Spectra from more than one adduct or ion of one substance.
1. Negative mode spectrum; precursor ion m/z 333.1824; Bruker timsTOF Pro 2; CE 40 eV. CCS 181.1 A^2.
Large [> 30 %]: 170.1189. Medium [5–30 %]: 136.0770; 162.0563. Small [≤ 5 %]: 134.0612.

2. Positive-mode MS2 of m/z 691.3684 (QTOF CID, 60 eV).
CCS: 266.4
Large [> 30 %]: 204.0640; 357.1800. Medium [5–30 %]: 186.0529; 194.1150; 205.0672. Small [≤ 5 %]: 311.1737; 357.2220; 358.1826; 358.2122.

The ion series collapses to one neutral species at 334.1897 from 333.1824 as [M-H]-, 334.1896 from 691.3684 as [2M+Na]+.
{"formula": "C18H26N2O4", "fragments": "from the [2M+Na]+ precursor, 204.0640 C9H11NNaO3+, 194.1150 C9H17NNaO2+, 186.0529 C9H9NNaO2+", "name": "2-cycloheptyl-2-[2-(4,6-dimethyl-2-oxo-1,2-dihydropyridin-3-yl)acetamido]acetic acid", "smiles": "Cc1cc(C)c(CC(=O)NC(C(=O)O)C2CCCCCC2)c(=O)[nH]1"}
